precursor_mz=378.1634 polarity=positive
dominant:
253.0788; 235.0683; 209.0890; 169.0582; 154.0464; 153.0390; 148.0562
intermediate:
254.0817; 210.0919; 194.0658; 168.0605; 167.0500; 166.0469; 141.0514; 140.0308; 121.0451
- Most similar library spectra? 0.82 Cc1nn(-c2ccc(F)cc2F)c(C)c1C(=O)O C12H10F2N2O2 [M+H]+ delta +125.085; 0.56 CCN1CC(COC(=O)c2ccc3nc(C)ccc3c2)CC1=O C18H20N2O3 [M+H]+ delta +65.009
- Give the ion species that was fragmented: [M+H]+
- Which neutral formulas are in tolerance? C19H21F2N3O3 (+2.7 ppm), C13H24ClN7O4 (-4.5 ppm), C15H28N3O4PS (+6.1 ppm); 94 CHNOPSFCl formulas within 10 ppm
- State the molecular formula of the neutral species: C19H21F2N3O3
- Fragment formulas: 253.0788 C12H11F2N2O2+, 235.0683 C12H9F2N2O+, 209.0890 C11H11F2N2+, 194.0658 C10H8F2N2+
- Structure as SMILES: Cc1nn(-c2ccc(F)cc2F)c(C)c1C(=O)OCC(=O)NC1CCCC1
- Which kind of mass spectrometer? Bruker timsTOF Pro 2
- CE: 60 eV
- CCS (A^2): 196.9
